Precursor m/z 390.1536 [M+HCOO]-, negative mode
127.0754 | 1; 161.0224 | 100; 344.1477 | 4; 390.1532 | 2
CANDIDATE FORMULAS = C17H22F3NO3 (+0.6 ppm), C13H24N5O4P (-3.5 ppm), C14H24ClN5O3 (-4.0 ppm); 53 CHNOPSFCl formulas within 10 ppm
FORMULA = C17H22F3NO3
SMILES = O=C(NCC(O)COc1ccc(C(F)(F)F)cc1)C1CCCCC1
INSTRUMENT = Bruker timsTOF Pro 2
COLLISION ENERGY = 20/40/60 eV combined
CCS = 191.2
